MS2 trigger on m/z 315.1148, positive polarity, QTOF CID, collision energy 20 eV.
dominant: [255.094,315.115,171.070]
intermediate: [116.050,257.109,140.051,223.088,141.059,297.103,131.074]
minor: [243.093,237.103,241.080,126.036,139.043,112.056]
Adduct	[M+H]+
Formula	C17H15FN2O3
Groups	amide, methoxy, nitrile, benzene ring, aryl fluoride
Smiles	COCC(=O)Nc1ccc(OCc2cccc(C#N)c2)c(F)c1
